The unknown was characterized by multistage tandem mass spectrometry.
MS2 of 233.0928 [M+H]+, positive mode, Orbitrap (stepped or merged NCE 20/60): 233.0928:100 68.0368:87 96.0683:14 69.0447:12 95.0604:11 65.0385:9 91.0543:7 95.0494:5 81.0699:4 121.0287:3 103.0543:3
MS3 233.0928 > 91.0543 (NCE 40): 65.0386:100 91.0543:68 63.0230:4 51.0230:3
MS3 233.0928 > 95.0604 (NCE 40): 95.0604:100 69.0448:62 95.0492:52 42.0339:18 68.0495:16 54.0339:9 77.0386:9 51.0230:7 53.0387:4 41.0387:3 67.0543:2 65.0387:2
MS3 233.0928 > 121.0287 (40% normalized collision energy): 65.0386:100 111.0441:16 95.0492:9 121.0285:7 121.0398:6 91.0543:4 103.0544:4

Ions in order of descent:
C12H13N2O3+ -(C5H6N2O3)-> C7H7+
C12H13N2O3+ -(C7H6O3)-> C5H7N2+
C12H13N2O3+ -(C5H8N2O)-> C7H5O2+
{"formula": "C12H12N2O3", "class": "Benzenoids > Benzene and substituted derivatives > Benzoic acids and derivatives", "name": "Dazoxiben", "smiles": "c1(C(=O)O)ccc(OCCn2ccnc2)cc1"}
